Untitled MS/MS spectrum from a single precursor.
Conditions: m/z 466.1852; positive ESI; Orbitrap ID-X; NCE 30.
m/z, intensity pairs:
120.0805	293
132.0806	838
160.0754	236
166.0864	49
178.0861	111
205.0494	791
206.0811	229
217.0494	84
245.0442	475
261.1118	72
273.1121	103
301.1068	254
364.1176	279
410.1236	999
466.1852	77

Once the [M+H]+ adduct is accounted for, M = 466.1852 - 1.0073 = 465.1779 Da.
Tolerance 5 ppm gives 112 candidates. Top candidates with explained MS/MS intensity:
C16H25F2N7O7 -0.9 ppm, 86%
C24H29F2NO4S -1.3 ppm, 100%
C26H27NO7 -1.8 ppm, 100%
Fragment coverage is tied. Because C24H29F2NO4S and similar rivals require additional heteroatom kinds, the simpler C26H27NO7 is chosen (-1.8 ppm; RDBE 14).
Consistent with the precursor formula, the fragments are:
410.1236 C22H20NO7+, loss of C4H8
364.1176 C21H18NO5+, loss of C5H10O2
301.1068 C17H17O5+, loss of C9H11NO2
245.0442 C13H9O5+, loss of C13H19NO2
205.0494 C11H9O4+, loss of C15H19NO3
132.0806 C9H10N+, loss of C17H18O7
120.0805 C8H10N+, loss of C18H18O7; phenylalanine immonium
Possible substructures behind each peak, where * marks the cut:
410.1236 *Cc1c(O*)cc(OCC(=O)NC(Cc2ccccc2)C(=O)O)c2c(C)cc(=O)oc12
301.1068 *C(=O)COc1cc2c(c3oc(=O)cc(C)c13)CCC(C)(C)O2
120.0805 *NC(*)Cc1ccccc1
These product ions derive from Cc1cc(=O)oc2c3c(cc(OCC(=O)NC(Cc4ccccc4)C(=O)O)c12)OC(C)(C)CC3, molecular formula C26H27NO7.
Which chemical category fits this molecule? Organic acids and derivatives > Carboxylic acids and derivatives
